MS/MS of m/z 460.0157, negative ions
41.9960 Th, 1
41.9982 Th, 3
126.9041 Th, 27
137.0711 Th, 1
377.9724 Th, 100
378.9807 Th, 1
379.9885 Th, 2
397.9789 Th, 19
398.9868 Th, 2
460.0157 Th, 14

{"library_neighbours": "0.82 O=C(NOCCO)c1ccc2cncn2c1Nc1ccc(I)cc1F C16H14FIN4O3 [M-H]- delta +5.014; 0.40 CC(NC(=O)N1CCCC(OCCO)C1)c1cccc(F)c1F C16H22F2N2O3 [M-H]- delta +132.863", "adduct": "[M-H]-", "formula": "C16H17FIN3O4", "precursor_ion": "C16H16FIN3O4-", "diagnostic_ions": "41.9982 = cyanate", "rdbe": "9", "smiles": "Cc1cc(C(=O)NOCCO)c(Nc2ccc(I)cc2F)n(C)c1=O", "instrument": "Orbitrap ID-X", "collision_energy": "NCE 20%"}
